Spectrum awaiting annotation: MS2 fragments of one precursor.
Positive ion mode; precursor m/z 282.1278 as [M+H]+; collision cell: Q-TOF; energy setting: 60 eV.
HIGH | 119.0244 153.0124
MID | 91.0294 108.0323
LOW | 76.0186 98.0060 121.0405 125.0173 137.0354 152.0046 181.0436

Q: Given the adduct [M+H]+, what is the neutral mass? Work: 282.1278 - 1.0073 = 281.1205 Da.
Formula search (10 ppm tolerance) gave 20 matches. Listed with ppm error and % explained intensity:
C13H19N3O2S +2.6 ppm, 100%
C12H21ClFNO3 +4.0 ppm, 33%
C11H21FNO4P +4.6 ppm, 33%
C8H20ClN7S +5.6 ppm, 36%
Fragment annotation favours C13H19N3O2S, with a +2.6 ppm error and RDBE of 6.
Assigned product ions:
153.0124 C6H5N2OS+, loss of C7H15NO
152.0046 C6H4N2OS+, loss of C7H16NO
125.0173 C5H5N2S+, loss of C8H15NO2
119.0244 C6H3N2O+, loss of C7H17NOS
108.0323 C5H4N2O+, loss of C8H16NOS
91.0294 C5H3N2+, loss of C8H17NO2S
76.0186 C5H2N+, loss of C8H18N2O2S
Fragment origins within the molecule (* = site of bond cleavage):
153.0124 *Sc1ccc(NC(*)=O)cn1
152.0046 *Sc1ccc(NC(*)=O)cn1
125.0173 *Nc1ccc(S*)nc1
119.0244 *C(=O)Nc1ccc(*)nc1
The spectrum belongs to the C13H19N3O2S compound C1C(O)CCCN1C(=O)Nc1ccc(SCC)nc1.
